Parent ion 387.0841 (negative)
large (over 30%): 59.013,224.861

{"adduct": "[M+Cl]-", "formula": "C16H15F3N4O2", "instrument": "Orbitrap ID-X", "collision_energy": "60% (normalized)"}
